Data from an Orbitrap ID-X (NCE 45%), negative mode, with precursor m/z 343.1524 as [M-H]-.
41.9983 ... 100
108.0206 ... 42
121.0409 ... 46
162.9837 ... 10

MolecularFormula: C16H20N6O3. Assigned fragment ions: 121.0409 C6H5N2O-, 108.0206 C4H2N3O-, 41.9983 CNO-. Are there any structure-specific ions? 41.9983 = cyanate. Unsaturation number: 10. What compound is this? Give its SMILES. NC(=O)c1ccc(C(=O)Nc2cnn(CCN3CCOCC3)c2)nc1.
